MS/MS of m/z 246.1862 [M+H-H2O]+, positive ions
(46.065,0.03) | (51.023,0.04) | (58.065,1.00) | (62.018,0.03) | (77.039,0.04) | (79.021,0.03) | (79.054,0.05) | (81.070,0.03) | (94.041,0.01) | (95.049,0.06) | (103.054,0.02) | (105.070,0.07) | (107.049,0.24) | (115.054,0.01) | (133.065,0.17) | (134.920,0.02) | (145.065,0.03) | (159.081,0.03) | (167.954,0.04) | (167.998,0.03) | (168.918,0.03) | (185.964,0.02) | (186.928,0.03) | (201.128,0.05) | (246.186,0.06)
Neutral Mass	263.1885
Candidate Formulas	C13H26FNO3 (-0.7 ppm), C9H25N7S (+1.0 ppm), C16H25NO2 (+3.6 ppm)
Formula	C16H25NO2
Fragments	201.128 C14H17O+, 133.065 C9H9O+, 107.049 C7H7O+, 105.070 C8H9+, 95.049 C6H7O+, 79.054 C6H7+, 77.039 C6H5+, 58.065 C3H8N+
Class	Alcohols and polyols
Name	Desvenlafaxine
Smiles	c1cc(C(CN(C)C)C2(O)CCCCC2)ccc1O
Instrument	Orbitrap ID-X, MSn scans merged into one pseudo-MS2
Collision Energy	stepped or merged NCE 20/30/40/60
